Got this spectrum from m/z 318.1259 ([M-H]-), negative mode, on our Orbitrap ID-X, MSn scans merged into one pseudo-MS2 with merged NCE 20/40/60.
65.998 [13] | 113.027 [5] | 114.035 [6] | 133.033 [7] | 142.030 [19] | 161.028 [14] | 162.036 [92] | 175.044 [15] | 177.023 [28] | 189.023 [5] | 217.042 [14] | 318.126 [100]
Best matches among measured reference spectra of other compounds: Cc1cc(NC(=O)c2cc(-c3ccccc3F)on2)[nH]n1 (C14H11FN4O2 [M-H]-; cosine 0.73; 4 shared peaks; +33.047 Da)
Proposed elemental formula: C16H18FN3O3
PRECURSOR_FORMULA: C16H17FN3O3-
SMILES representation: O=C(NCCN1CCOCC1)c1c[nH]c2c(F)cccc2c1=O
